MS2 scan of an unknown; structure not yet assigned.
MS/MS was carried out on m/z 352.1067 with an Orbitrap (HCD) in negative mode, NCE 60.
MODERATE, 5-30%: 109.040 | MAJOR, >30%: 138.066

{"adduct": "[M+Cl]-", "neutral_mass": "317.1376", "precursor_ion": "C16H19ClN3O4-", "fragments": "109.040 C5H5N2O-", "formula": "C16H19N3O4", "rdbe": "9", "groups": "amide, methoxy, benzene ring, pyrimidine", "smiles": "c1c(C)[nH]c(CNC(=O)Cc2ccc(OC)c(OC)c2)nc1=O"}
